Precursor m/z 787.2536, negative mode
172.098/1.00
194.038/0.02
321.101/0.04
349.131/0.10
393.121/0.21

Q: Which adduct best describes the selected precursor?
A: [2M-H]-
Q: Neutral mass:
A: 394.1295
Q: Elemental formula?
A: C19H23ClN2O5
Q: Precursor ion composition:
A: C38H45Cl2N4O10-
Q: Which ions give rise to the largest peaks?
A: 393.121 C19H22ClN2O5-, 321.101 C16H18ClN2O3-, 172.098 C8H14NO3-
Q: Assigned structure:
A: O=C(O)CCN(C(=O)C1CCN(c2ccc(Cl)cc2)C1=O)C1CCOCC1
Q: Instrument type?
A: Bruker timsTOF Pro 2
Q: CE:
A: 40 eV
Q: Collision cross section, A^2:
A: 266.6
